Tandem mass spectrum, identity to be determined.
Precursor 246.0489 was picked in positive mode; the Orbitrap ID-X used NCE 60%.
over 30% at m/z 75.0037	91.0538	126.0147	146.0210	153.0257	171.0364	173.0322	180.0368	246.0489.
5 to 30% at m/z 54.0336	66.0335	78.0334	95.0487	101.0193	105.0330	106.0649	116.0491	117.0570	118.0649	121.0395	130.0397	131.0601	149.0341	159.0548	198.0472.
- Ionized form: [M+H]+
- Mass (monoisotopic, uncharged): 245.0412
- Parent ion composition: C9H7F3N3O2+
- How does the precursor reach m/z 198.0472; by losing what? CHFO
- MolecularFormula: C9H6F3N3O2
- Any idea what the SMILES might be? FC(F)(F)c1cc(C)nc2cc(C(=O)O)nn12
